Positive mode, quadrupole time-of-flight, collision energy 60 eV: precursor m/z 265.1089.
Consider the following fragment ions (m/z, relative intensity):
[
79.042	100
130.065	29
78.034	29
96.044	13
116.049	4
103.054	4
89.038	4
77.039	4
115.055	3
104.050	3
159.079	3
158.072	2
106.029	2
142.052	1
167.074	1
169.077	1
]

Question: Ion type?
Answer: [M+H]+
Question: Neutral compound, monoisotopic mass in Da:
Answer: 264.1011
Question: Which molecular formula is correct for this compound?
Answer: C15H12N4O
Question: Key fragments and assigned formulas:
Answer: 79.042 C5H5N+, 78.034 C5H4N+, 77.039 C6H5+
Question: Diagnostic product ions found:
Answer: 77.039 = phenyl
Question: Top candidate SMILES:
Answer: O=C(Nc1ccc(-c2cc[nH]n2)cc1)c1ccncc1
Question: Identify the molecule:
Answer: N-[4-(1H-pyrazol-3-yl)phenyl]pyridine-4-carboxamide
